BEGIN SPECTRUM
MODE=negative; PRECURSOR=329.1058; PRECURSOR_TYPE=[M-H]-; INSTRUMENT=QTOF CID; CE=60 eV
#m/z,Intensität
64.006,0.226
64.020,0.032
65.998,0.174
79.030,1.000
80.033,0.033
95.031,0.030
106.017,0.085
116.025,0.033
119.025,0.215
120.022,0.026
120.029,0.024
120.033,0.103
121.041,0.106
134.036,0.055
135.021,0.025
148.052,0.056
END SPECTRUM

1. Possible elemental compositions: C15H23Cl2F3 (+0.6 ppm), C16H15FN4O3 (+0.8 ppm), C18H19ClN2O2 (-1.3 ppm), C10H20ClFN4O5 (+7.4 ppm); 65 CHNOPSFCl formulas within 10 ppm
2. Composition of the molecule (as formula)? C16H15FN4O3
3. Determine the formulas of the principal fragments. 121.041 C6H5N2O-, 120.033 C6H4N2O-, 119.025 C6H3N2O-
4. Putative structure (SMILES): Cc1c(C#N)c(=O)n(CC(=O)NCc2ccc(F)cc2)c(=O)n1C
